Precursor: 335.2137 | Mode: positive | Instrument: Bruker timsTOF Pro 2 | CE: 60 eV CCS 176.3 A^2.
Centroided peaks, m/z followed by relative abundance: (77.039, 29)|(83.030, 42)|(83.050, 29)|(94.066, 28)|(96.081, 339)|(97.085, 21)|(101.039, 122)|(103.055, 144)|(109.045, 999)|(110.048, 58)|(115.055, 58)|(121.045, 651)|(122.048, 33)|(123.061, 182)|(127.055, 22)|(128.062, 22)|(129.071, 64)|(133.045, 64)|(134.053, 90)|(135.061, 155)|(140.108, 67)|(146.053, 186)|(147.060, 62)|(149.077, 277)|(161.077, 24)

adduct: [M+H]+
formula: C19H27FN2O2
smiles: CN1CCC(CC(=O)NC2(c3ccc(F)cc3)CCOCC2)CC1
